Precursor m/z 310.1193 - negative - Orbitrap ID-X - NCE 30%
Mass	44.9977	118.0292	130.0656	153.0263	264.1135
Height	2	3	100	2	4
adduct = [M+HCOO]-
candidate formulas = C8H16F5N3O (-1.0 ppm), C16H15N3O (-1.6 ppm), C11H15F4N3 (+3.3 ppm), C9H12FN9 (+4.3 ppm); 6 CHNOPSFCl formulas within 5 ppm
formula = C16H15N3O
fragments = 264.1135 C16H14N3O-, 130.0656 C9H8N-
neutral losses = CH2O2 (formic acid from the adduct) to 264.1135
groups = amide; nitrile; benzene ring; pyridine
smiles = Cc1ccncc1NC(=O)C(C)c1cccc(C#N)c1
